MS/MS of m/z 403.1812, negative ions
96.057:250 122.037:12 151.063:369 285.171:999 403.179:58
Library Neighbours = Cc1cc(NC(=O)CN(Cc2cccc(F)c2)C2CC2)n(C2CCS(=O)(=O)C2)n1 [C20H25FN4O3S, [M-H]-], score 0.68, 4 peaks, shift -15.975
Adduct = [M-H]-
Neutral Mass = 404.1882
Candidate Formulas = C20H28N4O3S (+0.7 ppm), C14H31Cl2FN6O2 (+3.8 ppm), C18H27F3N4OS (+6.7 ppm), C16H24N10OS (+7.3 ppm); 114 CHNOPSFCl formulas within 10 ppm
Formula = C20H28N4O3S
Fragments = 285.171 C16H21N4O-; 151.063 C6H7N4O-; 96.057 C4H6N3-
Smiles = c1ccc(C(C)(C)NCC(=O)Nc2cc(C)nn2C2CCS(=O)(=O)C2)cc1C
Instrument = Bruker timsTOF Pro 2
Collision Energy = stepped 20/40/60 eV
Ccs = 208.3
